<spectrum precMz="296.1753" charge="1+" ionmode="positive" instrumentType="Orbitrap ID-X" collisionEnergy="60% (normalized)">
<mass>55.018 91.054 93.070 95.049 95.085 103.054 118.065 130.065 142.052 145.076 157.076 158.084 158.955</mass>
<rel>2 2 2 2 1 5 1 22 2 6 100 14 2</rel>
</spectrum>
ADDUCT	[M+H]+
FORMULA	C18H21N3O
GROUPS	amide, benzene ring, imidazole
SMILES	O=C(NCc1ccc(-c2cnc[nH]2)cc1)C1CC12CCCC2
